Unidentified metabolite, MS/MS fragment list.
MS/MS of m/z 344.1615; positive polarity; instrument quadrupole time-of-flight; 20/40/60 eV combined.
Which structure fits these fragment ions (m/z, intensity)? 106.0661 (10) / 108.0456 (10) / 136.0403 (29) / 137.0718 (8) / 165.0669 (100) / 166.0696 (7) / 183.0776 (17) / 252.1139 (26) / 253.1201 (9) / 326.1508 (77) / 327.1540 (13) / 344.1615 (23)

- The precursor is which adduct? [M+H]+
- Give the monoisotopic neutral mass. 343.1532
- Annotated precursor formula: C18H22N3O4+
- Give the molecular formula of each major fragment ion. 326.1508 C18H20N3O3+; 165.0669 C8H9N2O2+; 136.0403 C7H6NO2+
- Can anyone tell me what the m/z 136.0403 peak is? C7H6NO2+
- Which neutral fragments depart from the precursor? H2O (water) to 326.1508
- Which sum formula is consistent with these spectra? C18H21N3O4
- What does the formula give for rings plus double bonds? 10
- Which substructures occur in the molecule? carboxylic acid, amide, benzene ring
- SMILES: O=C(Nc1ccc(CC(C)C(=O)O)cc1)c1c(C)c(C)nn(C)c1=O
